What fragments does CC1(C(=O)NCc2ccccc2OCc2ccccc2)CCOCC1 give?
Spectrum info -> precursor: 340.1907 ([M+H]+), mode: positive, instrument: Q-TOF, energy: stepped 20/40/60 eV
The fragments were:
Dominant (above 30% of base peak): 91.055 [C7H7+]	197.097 [C14H13O+] | Intermediate (5-30%): 99.081 [C6H11O+]	107.050 [C7H7O+]	119.050 [C8H7O+]	127.077 [C7H11O2+]	142.087 [C7H12NO2+]	144.103 [C7H14NO2+] | Minor (below 5%): 154.080 [C12H10+]	156.103 [C8H14NO2+]	248.129 [C14H18NO3+]	340.192 [C21H26NO3+]
CCS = 179.8
